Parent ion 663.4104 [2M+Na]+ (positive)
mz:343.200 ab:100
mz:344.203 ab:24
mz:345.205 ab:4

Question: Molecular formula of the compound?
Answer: C18H28N2O3
Question: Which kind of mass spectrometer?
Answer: Bruker timsTOF Pro 2
Question: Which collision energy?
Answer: 20/40/60 eV combined
Question: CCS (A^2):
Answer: 256.6
